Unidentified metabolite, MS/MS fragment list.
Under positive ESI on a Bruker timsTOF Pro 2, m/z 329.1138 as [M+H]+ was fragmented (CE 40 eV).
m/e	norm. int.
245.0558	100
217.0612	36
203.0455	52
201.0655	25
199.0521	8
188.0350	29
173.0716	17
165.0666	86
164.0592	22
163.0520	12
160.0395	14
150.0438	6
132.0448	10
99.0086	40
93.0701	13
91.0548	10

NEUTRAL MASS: 328.1059
PRECURSOR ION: C17H17N2O5+
FRAGMENTS: 245.0558 C12H9N2O4+, 217.0612 C11H9N2O3+, 203.0455 C10H7N2O3+, 165.0666 C8H9N2O2+, 99.0086 C4H3O3+
FORMULA: C17H16N2O5
RDBE: 11
GROUPS: carboxylic acid, amide, benzene ring
SMILES: Cn1c(=O)oc2cc(NC(=O)C3C4C=CC(C4)C3C(=O)O)ccc21
